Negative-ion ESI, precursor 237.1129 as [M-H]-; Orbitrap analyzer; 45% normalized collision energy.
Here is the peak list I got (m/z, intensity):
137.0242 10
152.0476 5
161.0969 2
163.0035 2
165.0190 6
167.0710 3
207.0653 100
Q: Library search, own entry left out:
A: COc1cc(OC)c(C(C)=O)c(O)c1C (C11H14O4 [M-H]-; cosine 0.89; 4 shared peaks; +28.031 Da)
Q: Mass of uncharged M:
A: 238.1205
Q: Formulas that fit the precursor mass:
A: C11H20F2OS (-0.5 ppm), C13H18O4 (-1.4 ppm), C8H19ClN4O2 (+2.2 ppm), C6H18N6O2S (-4.3 ppm), C14H19FS (+4.3 ppm); 6 CHNOPSFCl formulas within 5 ppm
Q: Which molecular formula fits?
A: C13H18O4
Q: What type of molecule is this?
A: Carbonyl compounds
Q: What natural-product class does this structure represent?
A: Polyketides / Phloroglucinols
Q: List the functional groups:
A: ketone; phenol; methoxy; benzene ring
Q: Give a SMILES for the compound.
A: CCCC(=O)c1c(OC)cc(O)c(CC)c1O
Q: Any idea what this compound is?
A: Deoxyphomalone
Q: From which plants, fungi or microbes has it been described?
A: Leptosphaeria etheridgei
